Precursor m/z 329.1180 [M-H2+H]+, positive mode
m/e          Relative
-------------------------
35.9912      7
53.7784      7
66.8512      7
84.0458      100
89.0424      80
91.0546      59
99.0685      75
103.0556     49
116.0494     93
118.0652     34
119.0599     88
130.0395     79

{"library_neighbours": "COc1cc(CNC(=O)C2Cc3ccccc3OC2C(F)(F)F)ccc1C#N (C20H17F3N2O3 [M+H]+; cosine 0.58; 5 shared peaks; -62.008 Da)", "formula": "C17H19ClN4O", "fragments": "130.0395 C7H4N3+, 119.0599 C7H7N2+, 116.0494 C8H6N+, 91.0546 C7H7+, 84.0458 C4H6NO+", "smiles": "Cc1cc(C)nc(N2CCN(Cc3cccc(Cl)c3)C(=O)C2)n1", "instrument": "Bruker timsTOF Pro 2", "collision_energy": "60 eV", "ccs": "182.3"}
